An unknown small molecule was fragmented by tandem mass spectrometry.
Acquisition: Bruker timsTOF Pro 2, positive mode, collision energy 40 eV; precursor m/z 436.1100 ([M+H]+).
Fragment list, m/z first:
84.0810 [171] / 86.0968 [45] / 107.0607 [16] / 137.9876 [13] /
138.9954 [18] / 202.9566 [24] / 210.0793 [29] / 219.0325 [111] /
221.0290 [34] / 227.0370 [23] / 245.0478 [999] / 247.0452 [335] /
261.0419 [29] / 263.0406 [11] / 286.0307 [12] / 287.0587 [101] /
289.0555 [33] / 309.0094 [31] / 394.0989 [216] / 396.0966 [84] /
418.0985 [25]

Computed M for [M+H]+: 436.1100 - 1.0073 = 435.1027
Elemental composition C20H22ClN3O4S (+1.8 ppm, RDBE 11), picked from 259 formulas within 10 ppm.
Major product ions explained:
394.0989 C18H21ClN3O3S+, loss of ketene (C2H2O)
309.0094 C13H10ClN2O3S+, loss of C7H13NO
287.0587 C15H12ClN2O2+, loss of C5H11NO2S
245.0478 C13H10ClN2O+, loss of C7H13NO3S
86.0968 C5H12N+, loss of C15H11ClN2O4S
84.0810 C5H10N+, loss of C15H13ClN2O4S; tetrahydropyridinium (piperidine type)
Confirmed: c1(Cl)ccc(S(=O)(=O)N2CCCCC2)cc1C(=O)Nc1ccc(NC(C)=O)cc1 (C20H22ClN3O4S).
